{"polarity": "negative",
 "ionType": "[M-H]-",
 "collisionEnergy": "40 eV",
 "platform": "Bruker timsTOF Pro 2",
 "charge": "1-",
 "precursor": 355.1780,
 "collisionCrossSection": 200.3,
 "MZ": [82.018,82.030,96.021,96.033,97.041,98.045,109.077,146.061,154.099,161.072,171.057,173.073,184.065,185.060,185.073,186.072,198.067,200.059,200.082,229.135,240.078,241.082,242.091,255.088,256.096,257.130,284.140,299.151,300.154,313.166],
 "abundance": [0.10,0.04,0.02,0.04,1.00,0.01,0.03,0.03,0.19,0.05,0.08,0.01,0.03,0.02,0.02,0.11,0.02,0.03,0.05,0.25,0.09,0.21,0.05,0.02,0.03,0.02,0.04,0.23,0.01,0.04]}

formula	C19H24N4O3
smiles	CCCCC(Nc1ccc2c(c1)CCC(=O)N2)C(=O)Nc1cc(C)on1
